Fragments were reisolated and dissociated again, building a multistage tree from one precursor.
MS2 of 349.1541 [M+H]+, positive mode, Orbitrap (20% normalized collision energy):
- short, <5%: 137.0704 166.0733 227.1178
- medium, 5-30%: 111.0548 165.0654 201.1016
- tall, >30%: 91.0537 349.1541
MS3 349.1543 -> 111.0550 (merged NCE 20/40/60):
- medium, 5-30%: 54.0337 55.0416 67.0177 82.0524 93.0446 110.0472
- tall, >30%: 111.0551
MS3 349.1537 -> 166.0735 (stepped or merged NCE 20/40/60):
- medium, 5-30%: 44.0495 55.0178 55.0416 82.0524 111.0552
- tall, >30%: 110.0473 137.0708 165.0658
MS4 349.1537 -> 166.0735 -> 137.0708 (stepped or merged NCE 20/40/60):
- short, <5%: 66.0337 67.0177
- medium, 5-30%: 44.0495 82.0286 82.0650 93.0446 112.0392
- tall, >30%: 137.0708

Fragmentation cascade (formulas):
C21H21N2O3+ -(C16H14O2)-> C5H7N2O+
C21H21N2O3+ -(C13H11O)-> C8H10N2O2+ -(CHO)-> C7H9N2O+
Question: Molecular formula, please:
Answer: C21H20N2O3
Question: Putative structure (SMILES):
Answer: CC(Oc1ccccc1)C(=O)Nc1ncccc1OCc1ccccc1
